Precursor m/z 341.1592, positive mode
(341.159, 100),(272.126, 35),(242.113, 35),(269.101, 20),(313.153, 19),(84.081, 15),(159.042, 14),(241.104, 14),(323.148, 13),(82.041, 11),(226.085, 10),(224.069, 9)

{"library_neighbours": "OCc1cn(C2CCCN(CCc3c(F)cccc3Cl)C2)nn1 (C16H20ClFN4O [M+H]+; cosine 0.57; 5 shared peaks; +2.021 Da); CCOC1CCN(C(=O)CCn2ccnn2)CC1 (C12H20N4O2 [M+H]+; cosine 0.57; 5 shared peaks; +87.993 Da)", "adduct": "[M+H]+", "candidate_formulas": "C15H26F2O4S (-0.2 ppm), C16H19F3N4O (+2.4 ppm), C14H25FO8 (-4.2 ppm); 49 CHNOPSFCl formulas within 10 ppm", "formula": "C16H19F3N4O", "fragments": "323.148 C16H18F3N4+, 272.126 C14H17F3NO+, 269.101 C12H12F3N4+, 226.085 C12H11F3N+, 224.069 C12H9F3N+, 159.042 C8H6F3+, 84.081 C5H10N+", "neutral_losses": "H2O (water) to 323.148", "rdbe": "8", "groups": "tertiary amine, benzene ring, morpholine, trifluoromethyl", "smiles": "CC1(C)CN(Cc2c[nH]nn2)CC(c2cccc(C(F)(F)F)c2)O1", "instrument": "Bruker timsTOF Pro 2", "collision_energy": "stepped 20/40/60 eV", "ccs": "183.7"}
